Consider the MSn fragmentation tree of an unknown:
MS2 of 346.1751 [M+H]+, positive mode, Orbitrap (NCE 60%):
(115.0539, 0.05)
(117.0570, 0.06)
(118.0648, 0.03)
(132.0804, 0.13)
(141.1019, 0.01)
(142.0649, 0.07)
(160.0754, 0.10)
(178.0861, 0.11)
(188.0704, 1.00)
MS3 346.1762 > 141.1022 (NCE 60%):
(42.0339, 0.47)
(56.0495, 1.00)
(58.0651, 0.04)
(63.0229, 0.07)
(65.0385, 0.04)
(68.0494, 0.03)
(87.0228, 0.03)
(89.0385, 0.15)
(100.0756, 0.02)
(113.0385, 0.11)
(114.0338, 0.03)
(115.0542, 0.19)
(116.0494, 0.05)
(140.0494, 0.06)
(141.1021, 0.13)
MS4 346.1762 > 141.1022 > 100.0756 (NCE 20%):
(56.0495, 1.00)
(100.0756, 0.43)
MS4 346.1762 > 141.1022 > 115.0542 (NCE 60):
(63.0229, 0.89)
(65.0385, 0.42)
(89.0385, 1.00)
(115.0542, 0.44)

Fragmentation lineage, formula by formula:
C18H24N3O4+ -(C11H11NO3)-> C7H13N2O+ -(C2H3N)-> C5H10NO+
{"formula": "C18H23N3O4", "smiles": "CC(=O)NCC1CN(C(=O)c2ccc3c(c2)CCC(=O)N3C)CCO1"}
